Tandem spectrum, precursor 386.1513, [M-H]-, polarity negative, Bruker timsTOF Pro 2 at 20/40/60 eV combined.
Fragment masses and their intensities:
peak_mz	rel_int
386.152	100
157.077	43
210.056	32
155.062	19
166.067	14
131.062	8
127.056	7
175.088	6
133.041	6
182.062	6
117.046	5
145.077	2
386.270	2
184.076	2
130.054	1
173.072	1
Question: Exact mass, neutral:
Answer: 387.1583
Question: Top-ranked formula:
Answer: C23H21N3O3
Question: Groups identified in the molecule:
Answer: amide, lactam, benzene ring
Question: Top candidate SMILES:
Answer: O=C(CNC(=O)c1ccc2ccccc2c1)Nc1ccccc1N1CCCC1=O
Question: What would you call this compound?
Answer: 2-[(naphthalen-2-yl)formamido]-N-[2-(2-oxopyrrolidin-1-yl)phenyl]acetamide
